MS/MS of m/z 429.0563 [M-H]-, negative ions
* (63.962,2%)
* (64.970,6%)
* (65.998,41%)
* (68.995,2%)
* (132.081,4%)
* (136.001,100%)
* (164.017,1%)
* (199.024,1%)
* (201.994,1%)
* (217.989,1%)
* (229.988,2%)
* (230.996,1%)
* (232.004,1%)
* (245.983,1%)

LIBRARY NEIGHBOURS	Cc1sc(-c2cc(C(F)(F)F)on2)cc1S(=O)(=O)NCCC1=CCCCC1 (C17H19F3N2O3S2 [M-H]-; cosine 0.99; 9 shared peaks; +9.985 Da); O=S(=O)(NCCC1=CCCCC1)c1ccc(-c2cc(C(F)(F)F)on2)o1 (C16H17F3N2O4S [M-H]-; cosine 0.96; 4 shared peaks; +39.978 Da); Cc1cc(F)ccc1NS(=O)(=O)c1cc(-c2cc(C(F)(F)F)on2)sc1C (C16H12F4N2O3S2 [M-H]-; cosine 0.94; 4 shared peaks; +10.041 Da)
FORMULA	C18H17F3N2O3S2
SMILES	Cc1sc(-c2cc(C(F)(F)F)on2)cc1S(=O)(=O)NCC(C)c1ccccc1
INSTRUMENT	Orbitrap ID-X
COLLISION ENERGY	NCE 60%
